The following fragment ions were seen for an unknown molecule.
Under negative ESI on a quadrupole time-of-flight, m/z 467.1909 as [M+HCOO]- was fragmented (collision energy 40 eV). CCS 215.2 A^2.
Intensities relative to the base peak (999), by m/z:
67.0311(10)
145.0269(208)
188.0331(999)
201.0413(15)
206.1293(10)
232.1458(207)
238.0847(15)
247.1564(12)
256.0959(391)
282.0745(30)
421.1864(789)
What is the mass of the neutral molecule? 422.1930. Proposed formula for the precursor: C22H26F3N4O4-. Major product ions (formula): 421.1864 C21H24F3N4O2-; 256.0959 C13H13F3NO-; 188.0331 C8H5F3NO-. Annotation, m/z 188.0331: C8H5F3NO-. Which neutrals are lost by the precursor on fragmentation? CH2O2 (formic acid from the adduct) to 421.1864. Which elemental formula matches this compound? C21H25F3N4O2. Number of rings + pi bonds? 10. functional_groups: amide, benzene ring, piperidine, pyrazole, trifluoromethyl. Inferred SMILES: CC(CNC(=O)C1CCN(C(=O)c2ccc(C(F)(F)F)cc2)CC1)Cn1cccn1.
